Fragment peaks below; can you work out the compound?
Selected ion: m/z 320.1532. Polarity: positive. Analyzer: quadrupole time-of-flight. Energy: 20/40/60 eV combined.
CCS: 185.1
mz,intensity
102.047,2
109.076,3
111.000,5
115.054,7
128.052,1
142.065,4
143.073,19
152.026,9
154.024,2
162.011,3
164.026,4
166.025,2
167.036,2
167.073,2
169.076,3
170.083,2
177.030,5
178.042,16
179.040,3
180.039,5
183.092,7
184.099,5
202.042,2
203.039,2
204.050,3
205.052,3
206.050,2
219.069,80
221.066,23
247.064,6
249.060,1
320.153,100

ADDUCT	[M+H]+
FORMULA	C17H22ClN3O
GROUPS	amide, benzene ring, pyrazole, aryl chloride
SMILES	Cc1nn(-c2ccc(Cl)cc2)c(C)c1CC(=O)NCC(C)C
